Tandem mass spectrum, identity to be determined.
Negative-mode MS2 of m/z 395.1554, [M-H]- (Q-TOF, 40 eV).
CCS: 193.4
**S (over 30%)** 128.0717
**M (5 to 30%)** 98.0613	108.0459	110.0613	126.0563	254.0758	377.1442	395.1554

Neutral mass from [M-H]-: 395.1554 + 1.0073 = 396.1627 Da.
Formula: C21H24N4O2S, +1.7 ppm, RDBE 12 (one of 119 candidates at 10 ppm).
Subformula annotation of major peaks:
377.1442 C21H21N4OS-, loss of water (H2O)
254.0758 C14H12N3S-, loss of C7H11NO2
128.0717 C6H10NO2-, loss of C15H13N3S
126.0563 C6H8NO2-, loss of C15H15N3S
110.0613 C6H8NO-, loss of C15H15N3OS
108.0459 C6H6NO-, loss of C15H17N3OS
98.0613 C5H8NO-, loss of C16H15N3OS
The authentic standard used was 4-({[5-(3,4-dimethylphenyl)thieno[2,3-d]pyrimidin-4-yl]amino}methyl)oxane-4-carboxamide, C21H24N4O2S, SMILES Cc1ccc(-c2csc3ncnc(NCC4(C(N)=O)CCOCC4)c23)cc1C.
